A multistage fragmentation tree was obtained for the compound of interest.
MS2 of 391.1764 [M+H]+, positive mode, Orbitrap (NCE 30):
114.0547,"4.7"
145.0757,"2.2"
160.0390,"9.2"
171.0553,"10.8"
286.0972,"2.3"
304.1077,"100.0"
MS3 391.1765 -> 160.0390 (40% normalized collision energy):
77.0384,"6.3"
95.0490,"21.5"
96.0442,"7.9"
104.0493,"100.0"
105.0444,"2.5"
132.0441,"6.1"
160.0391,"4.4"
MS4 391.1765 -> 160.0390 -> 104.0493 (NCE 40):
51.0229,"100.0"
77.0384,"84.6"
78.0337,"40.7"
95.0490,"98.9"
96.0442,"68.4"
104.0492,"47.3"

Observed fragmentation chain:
C22H23N4O3+ -(C13H17N3O)-> C9H6NO2+ -(C2O2)-> C7H6N+
FORMULA	C22H22N4O3
SMILES	Cc1c(NC(=O)c2cnn(-c3ccccc3)c2)cccc1C(=O)N1CCOCC1
